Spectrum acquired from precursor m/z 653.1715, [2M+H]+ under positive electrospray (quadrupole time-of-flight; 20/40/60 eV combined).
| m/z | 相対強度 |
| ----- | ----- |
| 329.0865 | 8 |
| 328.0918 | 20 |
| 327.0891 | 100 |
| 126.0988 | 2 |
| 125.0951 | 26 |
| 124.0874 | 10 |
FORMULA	C14H13F3N4S
FRAGMENTS	327.0891 C14H14F3N4S+, 124.0874 C6H10N3+
RDBE	9
NAME	4-{[(5-ethyl-4-methyl-4H-1,2,4-triazol-3-yl)methyl]sulfanyl}-2-(trifluoromethyl)benzonitrile
SMILES	CCc1nnc(CSc2ccc(C#N)c(C(F)(F)F)c2)n1C
